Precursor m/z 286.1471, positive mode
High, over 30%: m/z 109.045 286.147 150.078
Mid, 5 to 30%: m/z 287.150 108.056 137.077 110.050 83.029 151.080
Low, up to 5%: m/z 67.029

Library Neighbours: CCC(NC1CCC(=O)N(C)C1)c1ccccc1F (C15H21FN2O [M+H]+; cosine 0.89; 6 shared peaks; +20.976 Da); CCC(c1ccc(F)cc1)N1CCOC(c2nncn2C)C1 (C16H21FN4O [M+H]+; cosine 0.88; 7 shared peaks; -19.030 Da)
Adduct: [M+H]+
Candidate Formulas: C7H23N7OS2 (-2.5 ppm), C15H16FN5 (+3.0 ppm), C12H22F3NOS (+8.4 ppm), C13H26Cl2FN (-9.9 ppm); 22 CHNOPSFCl formulas within 10 ppm
Formula: C15H16FN5
Diagnostic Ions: 109.045 = fluorobenzyl
Smiles: Cc1cc(NC(C)Cc2ccc(F)cc2)n2ncnc2n1
Instrument: Bruker timsTOF Pro 2
Collision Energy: stepped 20/40/60 eV
Ccs: 161.3
